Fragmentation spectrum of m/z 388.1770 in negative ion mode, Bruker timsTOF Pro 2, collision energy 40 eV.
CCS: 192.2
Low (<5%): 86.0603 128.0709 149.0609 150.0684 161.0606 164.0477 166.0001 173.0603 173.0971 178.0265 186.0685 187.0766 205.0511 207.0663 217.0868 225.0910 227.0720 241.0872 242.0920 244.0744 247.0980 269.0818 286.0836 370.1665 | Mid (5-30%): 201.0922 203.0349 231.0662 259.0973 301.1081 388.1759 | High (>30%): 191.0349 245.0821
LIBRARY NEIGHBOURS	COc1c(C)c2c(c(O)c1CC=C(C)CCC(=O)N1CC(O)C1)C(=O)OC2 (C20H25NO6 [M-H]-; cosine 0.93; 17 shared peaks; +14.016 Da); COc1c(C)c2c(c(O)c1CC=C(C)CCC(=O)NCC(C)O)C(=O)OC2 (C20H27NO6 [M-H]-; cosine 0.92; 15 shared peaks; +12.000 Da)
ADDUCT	[M-H]-
CANDIDATE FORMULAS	C21H27NO6 (+1.1 ppm), C14H25ClFN9O (-3.0 ppm), C15H28N5O5P (+3.8 ppm), C14H30ClF2N5OS (+3.9 ppm), C19H24FN5O3 (-5.2 ppm); 75 CHNOPSFCl formulas within 10 ppm
FORMULA	C21H27NO6
FRAGMENTS	301.1081 C17H17O5-; 259.0973 C15H15O4-; 245.0821 C14H13O4-; 201.0922 C13H13O2-; 191.0349 C10H7O4-
SMILES	COc1c(C)c2c(c(O)c1CC=C(C)CCC(=O)N1CC(C)(O)C1)C(=O)OC2
